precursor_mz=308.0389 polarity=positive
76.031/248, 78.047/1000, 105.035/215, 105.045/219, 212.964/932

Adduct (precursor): [M+H-NH3]+
What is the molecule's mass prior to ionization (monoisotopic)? 324.0586
Give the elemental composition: C13H17BrN4O
Contained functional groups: amide, primary amine, pyrazole, aryl bromide
Compound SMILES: NC1CC12CC(NC(=O)c1nn3c(c1Br)CCC3)C2
Instrument: Bruker timsTOF Pro 2
CE: 60 eV
Collision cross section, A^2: 157.7
